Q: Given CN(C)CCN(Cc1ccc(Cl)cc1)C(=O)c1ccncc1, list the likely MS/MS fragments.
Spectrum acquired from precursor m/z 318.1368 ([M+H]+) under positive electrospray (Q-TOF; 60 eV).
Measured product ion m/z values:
mz,intensity,formula
89.039,14,C7H5+
99.000,9,
125.016,100,C7H6Cl+
CCS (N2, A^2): 177.5
